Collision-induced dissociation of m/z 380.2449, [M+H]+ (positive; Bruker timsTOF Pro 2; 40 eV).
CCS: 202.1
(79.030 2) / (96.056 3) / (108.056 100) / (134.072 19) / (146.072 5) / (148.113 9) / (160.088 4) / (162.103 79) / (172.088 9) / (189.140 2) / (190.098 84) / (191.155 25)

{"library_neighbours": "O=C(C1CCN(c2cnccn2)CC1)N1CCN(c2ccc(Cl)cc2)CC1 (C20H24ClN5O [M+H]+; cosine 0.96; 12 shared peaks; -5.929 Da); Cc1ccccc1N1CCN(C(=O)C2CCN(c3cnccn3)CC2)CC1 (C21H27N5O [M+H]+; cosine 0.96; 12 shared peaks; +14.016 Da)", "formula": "C22H29N5O", "smiles": "Cc1ccc(C)c(N2CCN(C(=O)C3CCN(c4cnccn4)CC3)CC2)c1", "name": "2-{4-[4-(2,5-dimethylphenyl)piperazine-1-carbonyl]piperidin-1-yl}pyrazine"}
